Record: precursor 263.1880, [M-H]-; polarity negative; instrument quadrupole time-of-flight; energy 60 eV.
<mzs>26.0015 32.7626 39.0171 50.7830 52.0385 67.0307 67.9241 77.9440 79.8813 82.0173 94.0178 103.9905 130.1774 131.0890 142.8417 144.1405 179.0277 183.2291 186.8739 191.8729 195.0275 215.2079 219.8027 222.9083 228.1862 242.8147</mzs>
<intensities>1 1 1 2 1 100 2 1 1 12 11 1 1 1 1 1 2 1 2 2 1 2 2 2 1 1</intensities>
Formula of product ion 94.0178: C4H2N2O-. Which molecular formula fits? C14H24N4O. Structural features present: amide, secondary amine, pyrazole. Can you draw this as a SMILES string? CCCC(NCCNC(=O)c1ccn[nH]1)C1CCC1.
